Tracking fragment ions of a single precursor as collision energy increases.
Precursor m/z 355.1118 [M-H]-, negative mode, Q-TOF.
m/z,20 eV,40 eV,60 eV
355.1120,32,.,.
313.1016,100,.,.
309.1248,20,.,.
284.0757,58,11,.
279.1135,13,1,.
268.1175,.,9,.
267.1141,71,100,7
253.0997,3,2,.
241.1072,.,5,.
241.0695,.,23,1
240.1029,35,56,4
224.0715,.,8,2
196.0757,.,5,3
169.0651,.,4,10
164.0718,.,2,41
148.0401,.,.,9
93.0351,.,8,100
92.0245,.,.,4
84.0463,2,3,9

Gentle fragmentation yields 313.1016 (C17H17N2O2S-) as the main ion, while stronger fragmentation makes 93.0351 (C6H5O-) the main ion.
- Which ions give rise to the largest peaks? 313.1016 C17H17N2O2S-; 309.1248 C18H17N2O3-; 284.0757 C16H14NO2S-; 279.1135 C17H15N2O2-; 267.1141 C16H15N2O2-; 240.1029 C15H14NO2-; 164.0718 C9H10NO2-; 93.0351 C6H5O-
- State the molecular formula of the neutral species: C19H20N2O3S
- SMILES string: CC(=O)N1CSCC1C(=O)NCc1cccc(Oc2ccccc2)c1
